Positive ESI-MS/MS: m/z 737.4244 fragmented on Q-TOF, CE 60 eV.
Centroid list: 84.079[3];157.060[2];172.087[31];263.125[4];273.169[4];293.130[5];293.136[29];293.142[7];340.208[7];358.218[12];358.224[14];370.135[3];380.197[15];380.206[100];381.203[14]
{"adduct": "[2M+Na]+", "formula": "C19H27N5O2", "fragments": "380.206 C19H27N5NaO2+; 293.136 C15H18N4NaO+; 273.169 C13H22N4NaO+; 172.087 C10H10N3+; 84.079 C5H10N+", "groups": "amide; alcohol; tertiary amine; pyridine; piperidine; pyrazole", "smiles": "CN(C)C(=O)CC1(O)CCCN(Cc2cn(C)nc2-c2cccnc2)C1"}
